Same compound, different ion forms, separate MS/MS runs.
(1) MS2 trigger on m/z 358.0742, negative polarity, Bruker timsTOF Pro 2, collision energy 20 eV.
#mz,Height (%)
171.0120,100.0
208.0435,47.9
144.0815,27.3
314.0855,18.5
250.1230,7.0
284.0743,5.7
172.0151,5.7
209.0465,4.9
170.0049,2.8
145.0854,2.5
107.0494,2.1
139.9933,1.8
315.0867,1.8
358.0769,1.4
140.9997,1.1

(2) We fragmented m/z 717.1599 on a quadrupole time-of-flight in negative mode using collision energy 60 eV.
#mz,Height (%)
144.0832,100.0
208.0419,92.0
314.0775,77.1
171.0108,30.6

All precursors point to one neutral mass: 359.0815 from 358.0742 as [M-H]-; 359.0836 from 717.1599 as [2M-H]-.
- Which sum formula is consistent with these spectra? C18H17NO5S
- Determine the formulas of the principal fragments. from the [2M-H]- precursor, 171.0108 C7H7O3S-, 144.0832 C10H10N-
- Can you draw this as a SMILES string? COc1cc(S(=O)(=O)N2CC3(CC3)c3ccccc32)ccc1C(=O)O
